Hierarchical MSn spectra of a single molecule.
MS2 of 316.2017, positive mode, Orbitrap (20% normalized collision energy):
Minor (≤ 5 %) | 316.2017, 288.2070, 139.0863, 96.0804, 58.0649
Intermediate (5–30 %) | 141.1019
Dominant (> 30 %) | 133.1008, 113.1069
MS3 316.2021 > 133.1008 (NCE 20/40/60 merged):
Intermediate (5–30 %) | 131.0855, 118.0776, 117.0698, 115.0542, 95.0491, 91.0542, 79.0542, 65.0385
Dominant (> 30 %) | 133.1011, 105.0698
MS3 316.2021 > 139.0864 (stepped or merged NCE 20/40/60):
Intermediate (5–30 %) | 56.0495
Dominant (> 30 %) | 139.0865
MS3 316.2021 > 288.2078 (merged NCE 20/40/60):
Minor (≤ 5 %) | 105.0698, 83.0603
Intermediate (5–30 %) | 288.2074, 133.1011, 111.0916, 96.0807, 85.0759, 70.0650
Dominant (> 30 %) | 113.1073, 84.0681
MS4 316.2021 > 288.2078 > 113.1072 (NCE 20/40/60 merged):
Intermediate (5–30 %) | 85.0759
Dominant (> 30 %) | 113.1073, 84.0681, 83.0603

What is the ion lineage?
C18H26N3O2+ -(C8H13N3O2)-> C10H13+
C18H26N3O2+ -(C11H15NO)-> C7H11N2O+
C18H26N3O2+ -(CO)-> C17H26N3O+ -(C11H13NO)-> C6H13N2+
Ionized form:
[M+H]+
Formula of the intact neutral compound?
C18H25N3O2
Which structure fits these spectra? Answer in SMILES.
Cc1cccc(C)c1CCNC(=O)N1CCN(C2CC2)C(=O)C1
